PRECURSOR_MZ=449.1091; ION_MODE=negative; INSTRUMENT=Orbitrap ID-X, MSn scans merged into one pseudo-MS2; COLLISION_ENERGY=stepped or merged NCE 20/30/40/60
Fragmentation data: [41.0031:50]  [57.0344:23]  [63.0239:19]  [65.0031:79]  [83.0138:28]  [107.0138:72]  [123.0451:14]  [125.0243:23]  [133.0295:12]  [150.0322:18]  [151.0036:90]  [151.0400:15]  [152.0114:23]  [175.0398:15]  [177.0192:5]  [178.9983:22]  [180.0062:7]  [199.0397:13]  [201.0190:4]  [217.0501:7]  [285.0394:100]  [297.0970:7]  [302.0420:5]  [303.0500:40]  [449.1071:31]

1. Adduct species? [M-H]-
2. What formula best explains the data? C21H22O11
3. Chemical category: Flavonoid glycosides
4. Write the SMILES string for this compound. CC1OC(OC2C(=O)c3c(O)cc(O)cc3OC2c2ccc(O)c(O)c2)C(O)C(O)C1O
5. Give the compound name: Astilbin
